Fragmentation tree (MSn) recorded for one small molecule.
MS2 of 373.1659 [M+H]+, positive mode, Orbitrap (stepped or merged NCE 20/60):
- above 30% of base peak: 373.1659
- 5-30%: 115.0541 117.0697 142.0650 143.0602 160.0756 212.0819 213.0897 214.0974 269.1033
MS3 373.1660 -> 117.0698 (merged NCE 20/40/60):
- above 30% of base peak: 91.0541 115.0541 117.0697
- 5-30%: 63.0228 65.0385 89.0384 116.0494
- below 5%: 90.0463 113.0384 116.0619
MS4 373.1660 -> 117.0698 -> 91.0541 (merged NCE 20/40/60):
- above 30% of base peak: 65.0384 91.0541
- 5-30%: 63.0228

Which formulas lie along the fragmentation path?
C22H21N4O2+ -(C13H12N4O2)-> C9H9+ -(C2H2)-> C7H7+
State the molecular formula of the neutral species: C22H20N4O2. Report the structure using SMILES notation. C1Cc2ccccc2CN1C(=O)c1cc2c(=O)n3cc(C)ccc3nc2n1C.
